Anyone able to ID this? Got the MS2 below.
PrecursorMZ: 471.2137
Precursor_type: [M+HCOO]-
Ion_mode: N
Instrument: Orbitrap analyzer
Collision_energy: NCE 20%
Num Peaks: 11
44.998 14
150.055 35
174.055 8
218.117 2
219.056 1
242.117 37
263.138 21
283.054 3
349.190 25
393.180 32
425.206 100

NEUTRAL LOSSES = CH2O2 (formic acid from the adduct) to 425.206
FORMULA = C24H30N2O5
SMILES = COC(=O)C(Cc1ccccc1)NC(=O)C(CC(C)C)NC(=O)c1ccc(OC)cc1
